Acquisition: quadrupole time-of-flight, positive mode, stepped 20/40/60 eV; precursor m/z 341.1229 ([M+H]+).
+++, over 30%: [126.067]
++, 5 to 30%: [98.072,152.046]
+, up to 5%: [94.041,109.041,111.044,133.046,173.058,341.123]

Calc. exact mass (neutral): 340.1147
Based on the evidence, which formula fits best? C15H15F3N4O2
In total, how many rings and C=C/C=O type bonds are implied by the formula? 9
2D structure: c1cccc(CNC(=O)Nc2nccn(C)c2=O)c1CC(F)(F)F
